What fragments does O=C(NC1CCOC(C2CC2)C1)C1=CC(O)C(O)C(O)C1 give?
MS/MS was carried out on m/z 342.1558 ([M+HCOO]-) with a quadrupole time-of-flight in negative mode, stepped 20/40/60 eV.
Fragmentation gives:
Mass  Height %  label
296.147  100  C15H22NO5-
278.140  58  C15H20NO4-
260.131  27
111.045  23  C6H7O2-
250.145  21  C14H20NO3-
342.153  10
93.035  9  C6H5O-
194.119  5  C11H16NO2-
222.109  4
83.050  3  C5H7O-
Ion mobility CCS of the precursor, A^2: 182.1
